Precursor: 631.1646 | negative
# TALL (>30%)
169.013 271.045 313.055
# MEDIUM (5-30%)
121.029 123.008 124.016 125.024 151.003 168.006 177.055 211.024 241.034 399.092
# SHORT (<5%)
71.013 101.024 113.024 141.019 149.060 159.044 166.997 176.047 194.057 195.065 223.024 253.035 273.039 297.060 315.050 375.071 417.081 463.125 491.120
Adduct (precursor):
[M-H]-
Which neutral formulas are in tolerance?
C30H32O15 (-3.5 ppm), C38H24N4O6 (+3.6 ppm), C22H36ClF3O15 (+3.8 ppm); 530 CHNOPSFCl formulas within 5 ppm
From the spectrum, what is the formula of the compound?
C30H32O15
Which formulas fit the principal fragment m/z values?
313.055 C13H13O9-, 271.045 C11H11O8-, 211.024 C9H7O6-, 169.013 C7H5O5-, 121.029 C7H5O2-
Motif-indicating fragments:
169.013 = gallate
Unsaturation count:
15
What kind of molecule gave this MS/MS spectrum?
Prenol lipids
Biosynthetic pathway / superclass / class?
Terpenoids / Monoterpenoids / Pinane monoterpenoids
Which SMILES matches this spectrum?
CC12CC3(O)OC(O1)C1(COC(=O)c4ccccc4)C3CC21OC1OC(COC(=O)c2cc(O)c(O)c(O)c2)C(O)C(O)C1O
Name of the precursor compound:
galloylpaeoniflorin
MS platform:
Orbitrap ID-X
CE:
45% (normalized)
